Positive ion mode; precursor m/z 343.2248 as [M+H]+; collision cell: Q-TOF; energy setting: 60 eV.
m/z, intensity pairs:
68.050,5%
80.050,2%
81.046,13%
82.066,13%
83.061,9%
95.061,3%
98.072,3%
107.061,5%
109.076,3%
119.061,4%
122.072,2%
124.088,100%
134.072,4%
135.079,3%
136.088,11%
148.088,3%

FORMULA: C18H26N6O
GROUPS: secondary amine; pyrazole
SMILES: C1CC1c1nnc(CNC2CCOC2c2ccnn2CC2CC2)n1C
